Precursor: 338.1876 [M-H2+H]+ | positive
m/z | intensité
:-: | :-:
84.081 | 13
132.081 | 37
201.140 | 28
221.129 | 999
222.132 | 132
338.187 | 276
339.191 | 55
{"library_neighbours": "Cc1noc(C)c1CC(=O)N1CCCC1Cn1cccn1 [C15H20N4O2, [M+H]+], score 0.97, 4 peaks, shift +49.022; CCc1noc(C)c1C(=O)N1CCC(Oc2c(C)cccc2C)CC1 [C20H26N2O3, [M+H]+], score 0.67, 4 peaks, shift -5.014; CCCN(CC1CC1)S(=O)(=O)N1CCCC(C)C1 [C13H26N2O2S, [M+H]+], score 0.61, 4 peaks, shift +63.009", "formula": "C20H25N3O2", "fragments": "221.129 C12H17N2O2+, 132.081 C9H10N+", "smiles": "Cc1noc(C)c1CC(=O)N1CCCC1CN1CCc2ccccc21", "instrument": "Bruker timsTOF Pro 2", "collision_energy": "20 eV", "ccs": "173.6"}
